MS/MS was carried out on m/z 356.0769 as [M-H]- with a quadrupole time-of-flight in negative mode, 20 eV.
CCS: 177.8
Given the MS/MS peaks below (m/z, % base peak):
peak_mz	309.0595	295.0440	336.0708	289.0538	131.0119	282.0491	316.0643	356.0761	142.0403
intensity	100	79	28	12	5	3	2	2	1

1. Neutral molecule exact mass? 357.0837
2. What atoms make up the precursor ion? C17H9F3N5O-
3. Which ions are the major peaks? 336.0708 C17H8F2N5O-, 309.0595 C16H7F2N4O-, 295.0440 C15H5F2N4O-, 289.0538 C16H6FN4O-, 131.0119 C6H2F3-
4. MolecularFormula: C17H10F3N5O
5. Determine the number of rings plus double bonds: 14
6. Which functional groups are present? amide; nitrile; benzene ring; aryl fluoride
7. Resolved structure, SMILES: Cc1nc(NC(=O)c2c(F)cc(F)cc2F)n(-c2ccc(C#N)cc2)n1
